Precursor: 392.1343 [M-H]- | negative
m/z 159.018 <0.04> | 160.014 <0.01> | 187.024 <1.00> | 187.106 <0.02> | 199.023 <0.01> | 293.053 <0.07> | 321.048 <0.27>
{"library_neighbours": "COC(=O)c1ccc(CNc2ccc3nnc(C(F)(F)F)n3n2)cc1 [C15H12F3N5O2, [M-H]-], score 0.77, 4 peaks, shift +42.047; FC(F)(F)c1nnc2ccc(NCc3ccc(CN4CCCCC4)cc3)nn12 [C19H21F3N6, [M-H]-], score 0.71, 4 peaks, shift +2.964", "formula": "C18H18F3N5O2", "groups": "benzene ring, trifluoromethyl", "smiles": "FC(F)(F)c1nnc2ccc(NC(c3ccc4c(c3)OCCO4)C(C)C)nn12", "instrument": "Bruker timsTOF Pro 2", "collision_energy": "40 eV", "ccs": "189.6"}
